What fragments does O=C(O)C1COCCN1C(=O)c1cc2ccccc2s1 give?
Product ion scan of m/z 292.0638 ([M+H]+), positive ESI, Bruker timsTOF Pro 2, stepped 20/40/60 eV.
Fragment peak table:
strong (>30%): 161.0060
medium (5-30%): 133.0111 89.0393
Collision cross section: 163.7
